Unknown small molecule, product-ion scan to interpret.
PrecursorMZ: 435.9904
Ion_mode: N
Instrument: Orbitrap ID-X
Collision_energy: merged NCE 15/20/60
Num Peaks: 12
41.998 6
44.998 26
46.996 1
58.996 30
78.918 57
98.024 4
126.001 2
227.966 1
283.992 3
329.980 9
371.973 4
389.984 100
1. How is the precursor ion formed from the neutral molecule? [M+HCOO]-
2. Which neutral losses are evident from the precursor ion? CH2O2 (formic acid from the adduct) to 389.984
3. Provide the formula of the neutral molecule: C14H18BrNO3S2
4. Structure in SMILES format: COc1ccc(Br)c(C(=O)NCC2(O)CSCCSC2)c1
